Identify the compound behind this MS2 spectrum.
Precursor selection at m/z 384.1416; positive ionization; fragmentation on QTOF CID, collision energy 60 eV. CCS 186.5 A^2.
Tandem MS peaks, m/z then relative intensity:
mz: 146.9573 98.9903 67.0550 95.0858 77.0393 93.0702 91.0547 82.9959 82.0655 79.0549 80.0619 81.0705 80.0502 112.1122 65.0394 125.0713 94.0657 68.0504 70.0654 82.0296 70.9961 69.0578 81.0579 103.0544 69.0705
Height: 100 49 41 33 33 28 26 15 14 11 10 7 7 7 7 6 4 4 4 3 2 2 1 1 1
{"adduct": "[M+H]+", "precursor_ion": "C17H26N3O3S2+", "formula": "C17H25N3O3S2", "groups": "sulfonamide; urea; pyrrolidine; thiophene", "smiles": "C1(CNC(=O)N2CC(CC3CC3)C2)CCN(S(=O)(=O)c2cccs2)C1", "name": "3-(cyclopropylmethyl)-N-{[1-(thiophene-2-sulfonyl)pyrrolidin-3-yl]methyl}azetidine-1-carboxamide"}
